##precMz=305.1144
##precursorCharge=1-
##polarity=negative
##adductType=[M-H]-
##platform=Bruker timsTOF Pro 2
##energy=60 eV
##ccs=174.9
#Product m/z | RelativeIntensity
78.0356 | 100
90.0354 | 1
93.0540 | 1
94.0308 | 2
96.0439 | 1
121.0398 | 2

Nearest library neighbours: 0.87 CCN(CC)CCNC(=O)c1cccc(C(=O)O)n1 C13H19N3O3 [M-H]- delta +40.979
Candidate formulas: C15H18N2O5 (+0.3 ppm), C15H24ClFOS (-1.2 ppm), C11H22F3O4P (+2.9 ppm), C8H15F5N6O (-3.5 ppm); 40 CHNOPSFCl formulas within 10 ppm
Which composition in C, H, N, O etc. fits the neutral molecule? C15H18N2O5
Ion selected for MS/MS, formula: C15H17N2O5-
Annotate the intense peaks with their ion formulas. 78.0356 C5H4N-
Tentative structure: O=C(O)c1cccc(C(=O)NC2CCOC3(CCOC3)C2)n1
